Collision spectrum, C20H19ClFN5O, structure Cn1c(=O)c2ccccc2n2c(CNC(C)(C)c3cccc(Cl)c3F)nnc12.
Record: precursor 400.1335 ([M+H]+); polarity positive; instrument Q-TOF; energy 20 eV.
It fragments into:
pk 230.1041 999 = C11H12N5O+
pk 213.0777 537 = C11H9N4O+
pk 201.0775 147 = C10H9N4O+
pk 171.0378 136 = C9H9ClF+
pk 400.1346 37 = C20H20ClFN5O+
Collision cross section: 188.3
